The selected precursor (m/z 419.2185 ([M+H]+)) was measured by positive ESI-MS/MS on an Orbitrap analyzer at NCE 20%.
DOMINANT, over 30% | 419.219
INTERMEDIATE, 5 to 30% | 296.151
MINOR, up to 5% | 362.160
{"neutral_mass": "418.2117", "candidate_formulas": "C17H33F3N2O4S (-0.2 ppm), C22H36ClFO2S (+0.9 ppm), C23H26N6O2 (-1.2 ppm), C14H32ClFN6O5 (+1.3 ppm), C20H27FN6O3 (-3.9 ppm); 62 CHNOPSFCl formulas within 5 ppm", "formula": "C23H26N6O2", "precursor_ion": "C23H27N6O2+", "smiles": "COc1ccccc1NC(=O)Nc1cccc(-c2ccc(N3CCN(C)CC3)nn2)c1"}
